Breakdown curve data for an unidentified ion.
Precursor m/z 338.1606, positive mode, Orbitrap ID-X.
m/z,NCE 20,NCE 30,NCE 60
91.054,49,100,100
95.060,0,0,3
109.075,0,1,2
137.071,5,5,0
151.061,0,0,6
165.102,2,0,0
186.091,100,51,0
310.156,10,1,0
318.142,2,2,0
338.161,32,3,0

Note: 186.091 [C12H12NO+] is the top peak at low CE, replaced by 91.054 [C7H7+] once the energy is high.
Q: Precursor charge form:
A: [M+H]+
Q: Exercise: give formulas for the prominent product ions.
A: 186.091 C12H12NO+, 91.054 C7H7+
Q: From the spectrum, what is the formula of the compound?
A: C18H19N5O2
Q: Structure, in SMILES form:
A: Cc1cn2nncc2c(=O)n1CC1CC(=O)N(Cc2ccccc2)C1
